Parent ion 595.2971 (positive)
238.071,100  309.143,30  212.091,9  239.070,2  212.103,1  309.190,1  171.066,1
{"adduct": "[2M+Na]+", "formula": "C14H18N6O", "precursor_ion": "C28H36N12NaO2+", "name": "1-[1-(4,6-dimethylpyrimidin-2-yl)-1H-pyrazol-5-yl]-3-(2-methylcyclopropyl)urea", "smiles": "Cc1cc(C)nc(-n2nccc2NC(=O)NC2CC2C)n1", "instrument": "Bruker timsTOF Pro 2", "collision_energy": "60 eV", "ccs": "251.4"}
